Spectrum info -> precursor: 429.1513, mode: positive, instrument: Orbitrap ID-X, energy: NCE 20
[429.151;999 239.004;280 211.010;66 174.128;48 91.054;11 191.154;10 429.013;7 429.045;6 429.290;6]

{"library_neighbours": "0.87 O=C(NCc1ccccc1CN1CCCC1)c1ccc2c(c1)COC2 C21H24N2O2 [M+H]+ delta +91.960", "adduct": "[M+H]+", "formula": "C22H25ClN4OS", "fragments": "239.004 C10H8ClN2OS+, 211.010 C9H8ClN2S+, 174.128 C12H16N+", "groups": "amide; tertiary amine; benzene ring; piperidine; thiazole; aryl chloride", "smiles": "CN(CC(=O)NC1CCN(Cc2ccccc2)CC1)c1nc2c(Cl)cccc2s1"}
